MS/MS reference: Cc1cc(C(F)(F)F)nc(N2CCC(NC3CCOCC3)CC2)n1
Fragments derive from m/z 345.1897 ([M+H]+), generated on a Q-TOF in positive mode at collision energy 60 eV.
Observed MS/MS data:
high (30-100%): 161.032 [C6H4F3N2+]; 190.059 [C7H7F3N3+]; 216.075 [C9H9F3N3+] | mid (5-30%): 116.031; 128.031; 141.027; 143.042 [C6H5F2N2+]; 158.053 [C6H6F2N3+]; 170.053; 188.044 [C7H5F3N3+]; 196.069; 202.059 [C8H7F3N3+]
